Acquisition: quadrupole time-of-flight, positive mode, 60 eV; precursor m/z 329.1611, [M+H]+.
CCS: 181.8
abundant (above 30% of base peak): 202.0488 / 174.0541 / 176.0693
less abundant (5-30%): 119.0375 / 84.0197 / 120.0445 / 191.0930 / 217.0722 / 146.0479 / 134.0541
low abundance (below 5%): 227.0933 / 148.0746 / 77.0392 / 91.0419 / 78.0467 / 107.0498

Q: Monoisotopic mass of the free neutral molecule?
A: 328.1535
Q: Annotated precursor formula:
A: C17H21N4O3+
Q: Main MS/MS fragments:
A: 227.0933 C12H11N4O+; 217.0722 C10H9N4O2+; 191.0930 C9H11N4O+; 120.0445 C7H6NO+; 119.0375 C5H3N4+
Q: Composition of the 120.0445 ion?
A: C7H6NO+
Q: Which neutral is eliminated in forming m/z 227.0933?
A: C5H10O2
Q: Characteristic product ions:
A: 77.0392 = phenyl
Q: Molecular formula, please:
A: C17H20N4O3
Q: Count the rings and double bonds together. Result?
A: 10
Q: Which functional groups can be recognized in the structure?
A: amide, methoxy, benzene ring
Q: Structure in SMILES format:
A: C=C(C)C1OCCC1C(=O)Nc1nnc(-c2ccccc2OC)[nH]1
